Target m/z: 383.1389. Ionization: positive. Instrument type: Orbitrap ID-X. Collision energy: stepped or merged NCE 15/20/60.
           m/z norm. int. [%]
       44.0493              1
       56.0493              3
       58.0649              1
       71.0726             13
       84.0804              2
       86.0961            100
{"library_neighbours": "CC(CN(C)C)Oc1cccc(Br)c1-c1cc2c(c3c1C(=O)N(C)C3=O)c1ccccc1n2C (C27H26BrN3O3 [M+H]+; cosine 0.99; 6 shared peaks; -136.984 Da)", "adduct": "[M+H]+", "formula": "C19H19ClN6O", "precursor_ion": "C19H20ClN6O+", "smiles": "C(C(C)Oc1nc(Nc2cc3cccc(Cl)c3cn2)cnc1C#N)N(C)C"}
